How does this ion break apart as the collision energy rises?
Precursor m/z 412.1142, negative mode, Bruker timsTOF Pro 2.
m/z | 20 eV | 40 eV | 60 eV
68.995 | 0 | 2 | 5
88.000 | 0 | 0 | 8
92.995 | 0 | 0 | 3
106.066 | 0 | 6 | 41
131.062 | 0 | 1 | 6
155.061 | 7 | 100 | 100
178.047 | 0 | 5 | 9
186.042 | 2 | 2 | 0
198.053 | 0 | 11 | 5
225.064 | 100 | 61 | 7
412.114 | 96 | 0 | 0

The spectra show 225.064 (C11H8F3N2-) as the strongest signal at low energy, with 155.061 (C10H7N2-) taking its place at high energy.
1. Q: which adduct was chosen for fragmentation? [M-H]-
2. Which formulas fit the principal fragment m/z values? 225.064 C11H8F3N2-; 155.061 C10H7N2-
3. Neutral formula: C19H14F3N7O
4. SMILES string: Cc1cccc(-n2ncc(C(=O)Nc3ccc(-n4nccn4)nc3)c2C(F)(F)F)c1
5. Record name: 1-(3-methylphenyl)-N-[6-(2H-1,2,3-triazol-2-yl)pyridin-3-yl]-5-(trifluoromethyl)-1H-pyrazole-4-carboxamide
